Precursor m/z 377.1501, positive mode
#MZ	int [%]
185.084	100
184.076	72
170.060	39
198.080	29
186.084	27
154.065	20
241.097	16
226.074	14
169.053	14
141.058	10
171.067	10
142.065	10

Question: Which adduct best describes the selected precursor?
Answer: [M+H]+
Question: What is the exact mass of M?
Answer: 376.1423
Question: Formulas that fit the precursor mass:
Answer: C17H23F3N2O2S (-1.1 ppm), C22H20N2O4 (+1.4 ppm), C12H27ClFN4O4P (-3.8 ppm), C12H26FN2O8P (+4.6 ppm), C19H30Cl2OS (+9.0 ppm); 114 CHNOPSFCl formulas within 10 ppm
Question: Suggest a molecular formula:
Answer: C22H20N2O4
Question: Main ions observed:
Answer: 198.080 C12H10N2O+; 185.084 C12H11NO+; 184.076 C12H10NO+; 170.060 C11H8NO+; 154.065 C11H8N+
Question: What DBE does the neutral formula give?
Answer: 14
Question: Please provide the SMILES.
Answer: COc1ccc(-c2cncc(C(=O)NCC(C(=O)O)c3ccccc3)c2)cc1
Question: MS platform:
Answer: Bruker timsTOF Pro 2
Question: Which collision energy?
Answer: 60 eV
Question: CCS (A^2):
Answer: 198.5
